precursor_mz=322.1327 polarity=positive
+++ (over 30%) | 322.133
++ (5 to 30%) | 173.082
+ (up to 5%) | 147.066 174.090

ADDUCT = [M+H]+
FORMULA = C14H19N5O2S
PRECURSOR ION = C14H20N5O2S+
FRAGMENTS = 173.082 C9H9N4+
INSTRUMENT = Orbitrap ID-X
COLLISION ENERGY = NCE 20
